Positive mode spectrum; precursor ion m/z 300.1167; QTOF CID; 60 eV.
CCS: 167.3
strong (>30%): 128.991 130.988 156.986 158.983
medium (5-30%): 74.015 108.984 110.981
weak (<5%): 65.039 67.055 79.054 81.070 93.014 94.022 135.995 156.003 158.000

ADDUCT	[M+H]+
FORMULA	C15H19ClFNO2
GROUPS	amide, alcohol, benzene ring, aryl fluoride, aryl chloride
SMILES	O=C(NC(CO)CC1CCCC1)c1c(F)cccc1Cl
